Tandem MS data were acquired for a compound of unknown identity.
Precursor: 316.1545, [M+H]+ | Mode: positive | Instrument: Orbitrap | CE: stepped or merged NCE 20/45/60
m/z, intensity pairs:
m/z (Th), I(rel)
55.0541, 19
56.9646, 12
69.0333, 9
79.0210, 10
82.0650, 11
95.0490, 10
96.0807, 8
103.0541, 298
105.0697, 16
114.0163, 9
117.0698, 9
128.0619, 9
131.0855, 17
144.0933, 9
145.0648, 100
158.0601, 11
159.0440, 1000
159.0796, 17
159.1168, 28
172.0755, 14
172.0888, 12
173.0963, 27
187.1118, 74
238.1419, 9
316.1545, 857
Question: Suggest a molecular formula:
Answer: C18H21NO4
Question: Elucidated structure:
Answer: Cc1cccc2oc(C(=O)N3CC(C)(C)OC4COCC43)cc12
